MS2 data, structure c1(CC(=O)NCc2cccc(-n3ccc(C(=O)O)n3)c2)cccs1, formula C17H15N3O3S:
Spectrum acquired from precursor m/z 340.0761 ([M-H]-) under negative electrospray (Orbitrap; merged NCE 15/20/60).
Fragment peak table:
296.086 ... 100
198.067 ... 17
41.998 ... 13
340.076 ... 8
97.011 ... 5
96.003 ... 4
156.069 ... 3
170.072 ... 2
